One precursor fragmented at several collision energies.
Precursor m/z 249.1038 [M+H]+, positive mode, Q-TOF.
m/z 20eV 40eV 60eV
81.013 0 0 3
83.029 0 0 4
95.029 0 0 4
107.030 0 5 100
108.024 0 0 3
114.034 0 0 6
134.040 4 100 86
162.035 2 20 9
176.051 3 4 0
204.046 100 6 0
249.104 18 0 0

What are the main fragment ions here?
204.046 C11H7FNO2+; 162.035 C9H5FNO+; 134.040 C8H5FN+
Which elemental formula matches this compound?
C13H13FN2O2
Report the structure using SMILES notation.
Cc1oc(-c2ccccc2F)nc1C(=O)N(C)C
